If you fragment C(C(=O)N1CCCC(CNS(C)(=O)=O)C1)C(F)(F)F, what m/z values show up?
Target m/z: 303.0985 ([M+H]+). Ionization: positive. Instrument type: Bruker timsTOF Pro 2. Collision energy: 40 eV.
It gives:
BIG PEAKS, > 30 % | 98.097 [C6H12N+]
MID-SIZE PEAKS, 5–30 % | 79.055; 81.071 [C6H9+]; 82.066 [C5H8N+]; 96.081 [C6H10N+]; 108.012 [C2H6NO2S+]; 111.006 [C3H2F3O+]; 111.093 [C6H11N2+]; 141.103 [C7H13N2O+]; 193.102 [C7H17N2O2S+]; 208.095 [C9H13F3NO+]
CCS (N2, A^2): 156.0
